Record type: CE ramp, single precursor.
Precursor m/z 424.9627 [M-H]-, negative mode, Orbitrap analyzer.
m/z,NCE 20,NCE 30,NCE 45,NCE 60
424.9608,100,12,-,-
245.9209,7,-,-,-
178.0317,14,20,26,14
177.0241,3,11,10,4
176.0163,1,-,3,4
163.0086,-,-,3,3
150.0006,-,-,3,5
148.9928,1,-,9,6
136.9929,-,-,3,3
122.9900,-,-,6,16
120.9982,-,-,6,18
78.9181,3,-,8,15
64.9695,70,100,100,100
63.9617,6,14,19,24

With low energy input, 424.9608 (C16H14BrN2O3S2-) is the prominent product ion; with high energy input, 64.9695 (HO2S-) is.
{"formula": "C16H15BrN2O3S2", "class": "Benzene and substituted derivatives / Halobenzenes", "smiles": "CCc1cc(-c2csc(S(=O)(=O)NCc3ccc(Br)cc3)c2)on1", "name": "N-[(4-bromophenyl)methyl]-4-(3-ethyl-1,2-oxazol-5-yl)thiophene-2-sulfonamide"}
